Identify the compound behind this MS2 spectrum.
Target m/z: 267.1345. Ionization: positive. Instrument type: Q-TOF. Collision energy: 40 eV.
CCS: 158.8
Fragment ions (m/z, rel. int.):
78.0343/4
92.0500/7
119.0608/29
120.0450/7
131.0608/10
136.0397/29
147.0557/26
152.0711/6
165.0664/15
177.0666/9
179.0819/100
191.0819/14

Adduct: [M+H]+
Neutral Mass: 266.1267
Precursor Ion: C13H19N2O4+
Fragments: 191.0819 C10H11N2O2+, 179.0819 C9H11N2O2+, 177.0666 C9H9N2O2+, 165.0664 C8H9N2O2+, 147.0557 C8H7N2O+, 136.0397 C7H6NO2+, 131.0608 C8H7N2+, 119.0608 C7H7N2+
Neutral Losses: C4H8O2 (C4H8O2) to 179.0819
Formula: C13H18N2O4
Rdbe: 6
Groups: ester, methoxy, aniline nitrogen, pyridine, morpholine
Smiles: c1cc(N2CCOC(COC)C2)ncc1C(=O)OC
